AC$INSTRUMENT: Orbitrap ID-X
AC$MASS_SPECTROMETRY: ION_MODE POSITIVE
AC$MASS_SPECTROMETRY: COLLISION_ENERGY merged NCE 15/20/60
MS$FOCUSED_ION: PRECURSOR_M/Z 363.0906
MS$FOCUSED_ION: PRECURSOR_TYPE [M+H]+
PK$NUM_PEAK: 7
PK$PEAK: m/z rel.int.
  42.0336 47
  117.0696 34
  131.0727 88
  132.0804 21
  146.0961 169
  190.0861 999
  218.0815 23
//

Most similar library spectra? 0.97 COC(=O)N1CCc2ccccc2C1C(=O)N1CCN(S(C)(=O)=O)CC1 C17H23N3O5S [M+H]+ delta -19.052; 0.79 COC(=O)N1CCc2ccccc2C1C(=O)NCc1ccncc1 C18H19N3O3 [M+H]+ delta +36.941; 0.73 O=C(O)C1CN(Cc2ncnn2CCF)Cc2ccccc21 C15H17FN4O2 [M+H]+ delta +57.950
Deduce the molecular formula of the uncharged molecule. C18H16ClFN2O3
Annotated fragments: 190.0861 C11H12NO2+, 146.0961 C10H12N+, 131.0727 C9H9N+, 117.0696 C9H9+, 42.0336 C2H4N+
Structural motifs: amide, methoxy, carbamate, benzene ring, aryl fluoride, aryl chloride
Connectivity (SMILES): COC(=O)N1CCc2ccccc2C1C(=O)Nc1ccc(F)c(Cl)c1
